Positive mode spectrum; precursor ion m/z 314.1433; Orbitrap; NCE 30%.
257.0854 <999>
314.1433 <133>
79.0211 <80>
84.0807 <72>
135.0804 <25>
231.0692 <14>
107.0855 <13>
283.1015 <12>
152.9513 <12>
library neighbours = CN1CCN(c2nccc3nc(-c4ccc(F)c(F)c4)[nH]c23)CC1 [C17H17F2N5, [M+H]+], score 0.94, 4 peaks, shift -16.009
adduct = [M+H]+
neutral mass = 313.1361
formula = C16H19N5S
fragments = 257.0854 C13H13N4S+; 84.0807 C5H10N+
smiles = Cc1nc(N2CCN(C)CC2)nc2c1Nc1ccccc1S2
